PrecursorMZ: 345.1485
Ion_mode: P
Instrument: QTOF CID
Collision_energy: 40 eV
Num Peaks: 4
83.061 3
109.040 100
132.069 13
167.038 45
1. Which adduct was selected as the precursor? [M+H]+
2. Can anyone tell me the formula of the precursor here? C18H22ClN4O+
3. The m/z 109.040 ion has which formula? C5H5N2O+
4. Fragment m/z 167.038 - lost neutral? C10H14N2O
5. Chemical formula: C18H21ClN4O
6. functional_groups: amide, nitrile, benzene ring, pyrazole, aryl chloride
7. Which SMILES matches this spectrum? CCC(CC)n1ncc(C(=O)Nc2ccc(Cl)cc2CC#N)c1C
